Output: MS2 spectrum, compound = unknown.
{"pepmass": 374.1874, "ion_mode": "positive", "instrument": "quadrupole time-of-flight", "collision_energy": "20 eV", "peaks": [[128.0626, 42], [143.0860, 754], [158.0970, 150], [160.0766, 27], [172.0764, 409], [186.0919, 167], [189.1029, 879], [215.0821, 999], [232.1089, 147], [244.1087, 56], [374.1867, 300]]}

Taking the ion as [M+H]+, the neutral mass is 374.1874 - 1.0073 = 373.1801 Da.
67 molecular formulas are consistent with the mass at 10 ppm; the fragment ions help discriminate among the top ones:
C20H24FN3O3 -0.1 ppm, 100%
C10H22F3N9O3 +0.9 ppm, 99%
C23H23N3O2 +2.9 ppm, 100%
C10H25F2N9O2S -5.0 ppm, 99%
Coverage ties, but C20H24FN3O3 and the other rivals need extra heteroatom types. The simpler C23H23N3O2 is right (+2.9 ppm; RDBE 14).
Main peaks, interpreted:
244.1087 C13H14N3O2+, loss of C10H10
232.1089 C12H14N3O2+, loss of C11H10
215.0821 C12H11N2O2+, loss of C11H13N
189.1029 C11H13N2O+, loss of C12H11NO
186.0919 C12H12NO+, loss of C11H12N2O
172.0764 C11H10NO+, loss of C12H14N2O
158.0970 C11H12N+, loss of C12H12N2O2
143.0860 C11H11+, loss of C12H13N3O2
128.0626 C10H8+, loss of C13H16N3O2
Confirmed: O=C(NCC1C2Cc3ccccc3C12)N1CCC2(C1)C(=O)Nc1ccccc12 (C23H23N3O2).
